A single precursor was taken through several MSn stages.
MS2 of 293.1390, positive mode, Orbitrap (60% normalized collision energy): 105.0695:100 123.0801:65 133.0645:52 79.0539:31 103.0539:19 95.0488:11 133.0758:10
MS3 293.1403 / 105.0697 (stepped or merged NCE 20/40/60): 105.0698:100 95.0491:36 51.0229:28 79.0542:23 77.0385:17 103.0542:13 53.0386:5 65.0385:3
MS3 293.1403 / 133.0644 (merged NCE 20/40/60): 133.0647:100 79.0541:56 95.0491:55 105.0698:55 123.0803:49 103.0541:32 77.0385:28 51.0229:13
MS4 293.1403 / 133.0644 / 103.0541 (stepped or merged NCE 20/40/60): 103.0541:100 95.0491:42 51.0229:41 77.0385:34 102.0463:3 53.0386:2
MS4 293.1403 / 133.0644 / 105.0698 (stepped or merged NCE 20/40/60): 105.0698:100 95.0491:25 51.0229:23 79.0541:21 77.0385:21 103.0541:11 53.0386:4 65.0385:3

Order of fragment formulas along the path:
C17H17N4O+, minus C9H8N4O gives C8H9+
C17H17N4O+, minus C8H8N4 gives C9H9O+, minus CH2O gives C8H7+
C17H17N4O+, minus C8H8N4 gives C9H9O+, minus CO gives C8H9+
{"adduct": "[M+H]+", "formula": "C17H16N4O", "smiles": "Cc1cc(C)cc(C(=O)Nc2ccccc2-c2ncn[nH]2)c1"}
